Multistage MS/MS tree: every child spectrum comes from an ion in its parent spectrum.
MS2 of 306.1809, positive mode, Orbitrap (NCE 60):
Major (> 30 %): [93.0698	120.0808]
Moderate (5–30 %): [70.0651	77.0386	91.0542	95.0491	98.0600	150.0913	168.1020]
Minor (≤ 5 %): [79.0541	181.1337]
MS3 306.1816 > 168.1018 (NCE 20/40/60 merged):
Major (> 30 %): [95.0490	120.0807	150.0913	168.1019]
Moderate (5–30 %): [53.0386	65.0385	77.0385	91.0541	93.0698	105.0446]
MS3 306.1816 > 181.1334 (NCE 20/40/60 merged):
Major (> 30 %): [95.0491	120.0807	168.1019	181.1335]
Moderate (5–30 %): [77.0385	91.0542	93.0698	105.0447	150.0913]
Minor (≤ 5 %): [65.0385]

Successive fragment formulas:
C16H24N3O3+ -(C6H7NO2)-> C10H17N2O+
Question: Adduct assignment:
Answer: [M+H]+
Question: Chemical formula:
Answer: C16H23N3O3
Question: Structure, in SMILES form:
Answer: COc1c(C)cnc(CN(C)C(=O)C2CC(=O)N(C)C2)c1C
